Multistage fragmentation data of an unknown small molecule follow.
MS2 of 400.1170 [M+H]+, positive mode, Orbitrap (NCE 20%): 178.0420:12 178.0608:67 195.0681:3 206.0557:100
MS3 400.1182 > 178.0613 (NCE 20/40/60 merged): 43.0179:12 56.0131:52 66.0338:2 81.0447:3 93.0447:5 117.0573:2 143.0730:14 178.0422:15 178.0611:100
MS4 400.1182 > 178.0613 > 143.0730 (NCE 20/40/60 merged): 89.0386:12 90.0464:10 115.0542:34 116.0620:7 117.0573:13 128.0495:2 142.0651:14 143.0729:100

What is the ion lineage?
C19H19ClN5O3+ -(C11H11ClN2O)-> C8H8N3O2+
Deduce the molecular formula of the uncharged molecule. C19H18ClN5O3. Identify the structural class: Indoles. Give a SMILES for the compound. Cc1nn(CC(=O)NCCc2c[nH]c3ccc(Cl)cc23)c(=O)c2noc(C)c12. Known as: N-[2-(5-CHLORO-1H-INDOL-3-YL)ETHYL]-2-{3,4-DIMETHYL-7-OXO-6H,7H-[1,2]OXAZOLO[3,4-D]PYRIDAZIN-6-YL}ACETAMIDE.
